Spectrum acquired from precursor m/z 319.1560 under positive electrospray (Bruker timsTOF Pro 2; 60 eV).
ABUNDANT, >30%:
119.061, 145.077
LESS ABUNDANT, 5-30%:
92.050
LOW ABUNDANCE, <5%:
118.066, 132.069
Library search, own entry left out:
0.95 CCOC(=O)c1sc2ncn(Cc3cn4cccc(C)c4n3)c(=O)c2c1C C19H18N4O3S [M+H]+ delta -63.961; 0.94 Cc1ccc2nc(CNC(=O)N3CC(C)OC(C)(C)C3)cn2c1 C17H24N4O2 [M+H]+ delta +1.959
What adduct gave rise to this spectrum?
[M+H]+
Which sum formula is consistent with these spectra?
C19H18N4O
RDBE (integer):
13
Detected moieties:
amide, benzene ring, pyridine, indole, imidazole
Putative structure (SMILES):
Cc1cc2cc(NC(=O)Cc3cn4cccc(C)c4n3)ccc2[nH]1
